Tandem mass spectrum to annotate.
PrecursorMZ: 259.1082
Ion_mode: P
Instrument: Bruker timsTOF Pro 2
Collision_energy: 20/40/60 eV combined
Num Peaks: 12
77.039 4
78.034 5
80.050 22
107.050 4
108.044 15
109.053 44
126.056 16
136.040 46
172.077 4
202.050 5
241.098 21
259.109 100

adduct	[M+H]+
formula	C14H14N2O3
smiles	Cc1cccc(NC(=O)c2ccn(C)c(=O)c2)c1O
